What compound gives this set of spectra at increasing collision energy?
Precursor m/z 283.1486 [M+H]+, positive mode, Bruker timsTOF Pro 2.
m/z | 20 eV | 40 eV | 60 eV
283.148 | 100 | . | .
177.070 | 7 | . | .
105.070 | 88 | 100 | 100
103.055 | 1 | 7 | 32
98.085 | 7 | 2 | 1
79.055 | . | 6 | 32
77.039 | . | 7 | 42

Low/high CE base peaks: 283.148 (C14H23N2O2S+) / 105.070 (C8H9+).
FRAGMENTS	105.070 C8H9+; 103.055 C8H7+; 79.055 C6H7+; 77.039 C6H5+
FORMULA	C14H22N2O2S
SMILES	Cc1ccccc1CN1CCCN(S(C)(=O)=O)CC1
